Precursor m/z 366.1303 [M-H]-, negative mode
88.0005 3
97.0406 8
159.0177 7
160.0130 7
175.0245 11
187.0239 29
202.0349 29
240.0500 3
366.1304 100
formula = C15H16F3N7O
rdbe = 10
groups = imidazole; trifluoromethyl
smiles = CCn1ccnc1C1OCCC1Nc1ccc2nnc(C(F)(F)F)n2n1
instrument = Bruker timsTOF Pro 2
collision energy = stepped 20/40/60 eV
ccs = 177.8
